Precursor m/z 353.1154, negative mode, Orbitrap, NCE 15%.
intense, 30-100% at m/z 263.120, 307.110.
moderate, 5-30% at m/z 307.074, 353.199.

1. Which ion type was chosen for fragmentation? [M+HCOO]-
2. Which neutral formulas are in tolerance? C15H17FN2O4 (-0.1 ppm), C12H22Cl2N4O (+0.4 ppm), C7H19ClF2N6O3 (-1.1 ppm), C18H16N2O3 (+3.6 ppm), C16H13FN6 (-4.5 ppm); 23 CHNOPSFCl formulas within 5 ppm
3. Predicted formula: C15H17FN2O4
4. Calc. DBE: 8
5. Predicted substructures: carboxylic acid; amide; lactam; benzene ring; aryl fluoride
6. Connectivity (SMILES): O=C(CN1CCCCCC1=O)Nc1ccc(F)c(C(=O)O)c1
